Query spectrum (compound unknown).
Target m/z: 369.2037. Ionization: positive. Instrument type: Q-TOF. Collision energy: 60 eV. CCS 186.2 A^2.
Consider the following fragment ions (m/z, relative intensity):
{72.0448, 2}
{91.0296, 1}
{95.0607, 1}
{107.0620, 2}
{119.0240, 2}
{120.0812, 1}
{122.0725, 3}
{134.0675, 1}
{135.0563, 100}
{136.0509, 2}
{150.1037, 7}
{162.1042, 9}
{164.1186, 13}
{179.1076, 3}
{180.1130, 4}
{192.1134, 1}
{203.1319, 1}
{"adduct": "[M+H]+", "formula": "C19H24N6O2", "smiles": "Cc1cc(NC(=O)N2CCOC(c3ccnc(N4CCCC4)n3)C2)ccn1"}
